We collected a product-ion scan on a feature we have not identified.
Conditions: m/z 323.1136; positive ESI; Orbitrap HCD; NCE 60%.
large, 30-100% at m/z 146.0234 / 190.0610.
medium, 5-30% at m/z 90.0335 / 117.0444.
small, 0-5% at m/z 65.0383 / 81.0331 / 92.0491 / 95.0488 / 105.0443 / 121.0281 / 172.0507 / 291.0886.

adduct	[M+H]+
neutral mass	322.1066
precursor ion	C17H15N4O3+
neutral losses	CH4O (methanol) to 291.0886
formula	C17H14N4O3
rdbe	13
groups	ester, amide, methoxy, benzene ring
smiles	COC(=O)c1ccccc1NC(=O)c1ncn(-c2ccccc2)n1
